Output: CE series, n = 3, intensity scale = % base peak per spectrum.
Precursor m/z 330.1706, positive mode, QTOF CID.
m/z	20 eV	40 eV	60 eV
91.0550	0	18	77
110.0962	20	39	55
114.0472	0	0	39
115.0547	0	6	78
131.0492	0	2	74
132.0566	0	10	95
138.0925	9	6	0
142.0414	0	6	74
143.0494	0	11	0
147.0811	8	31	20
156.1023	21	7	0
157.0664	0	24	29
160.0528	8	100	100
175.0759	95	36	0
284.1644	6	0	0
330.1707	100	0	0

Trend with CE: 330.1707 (C19H24NO4+) dominant early, 160.0528 (C10H8O2+) dominant late.
ADDUCT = [M+H]+
FRAGMENTS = 175.0759 C11H11O2+; 160.0528 C10H8O2+; 157.0664 C11H9O+; 156.1023 C8H14NO2+; 147.0811 C10H11O+; 143.0494 C10H7O+; 142.0414 C10H6O+; 132.0566 C9H8O+
FORMULA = C19H23NO4
SMILES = c1cc(OC)ccc1C1CC1C(=O)N1CCC2(C(=O)O)CCCC12
